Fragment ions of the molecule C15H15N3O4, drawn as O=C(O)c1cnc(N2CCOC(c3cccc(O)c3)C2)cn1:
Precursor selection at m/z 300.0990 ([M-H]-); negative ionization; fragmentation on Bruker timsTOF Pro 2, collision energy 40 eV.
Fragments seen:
# Peak m/z	height	annotation
92.0270	94	C4H2N3-
93.0351	34	C6H5O-
94.0417	108	C4H4N3-
95.0258	427	C4H3N2O-
106.0423	124	C5H4N3-
107.0501	213	C7H7O-
119.0498	99	C8H7O-
120.0560	60	C6H6N3-
121.0293	235	C7H5O2-
132.0457	128	C8H6NO-
134.0368	58	C6H4N3O-
135.0452	698	C8H7O2-
138.0670	87	C6H8N3O-
183.0558	93
185.0720	103
195.0553	33	C12H7N2O-
197.0719	40	C12H9N2O-
210.0678	674	C12H8N3O-
212.0827	189	C12H10N3O-
256.1105	1000	C14H14N3O2-
